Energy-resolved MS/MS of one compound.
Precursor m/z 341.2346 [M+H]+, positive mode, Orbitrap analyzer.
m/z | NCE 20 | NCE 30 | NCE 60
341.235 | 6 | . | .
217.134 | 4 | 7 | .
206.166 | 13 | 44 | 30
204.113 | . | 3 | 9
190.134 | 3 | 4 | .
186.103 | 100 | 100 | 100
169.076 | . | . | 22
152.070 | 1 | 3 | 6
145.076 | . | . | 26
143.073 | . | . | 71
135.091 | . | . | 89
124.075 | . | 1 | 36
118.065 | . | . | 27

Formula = C20H28N4O
Smiles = Cc1cc(C)n(-c2ccc(CNC3CCCC34CCOCC4)cn2)n1
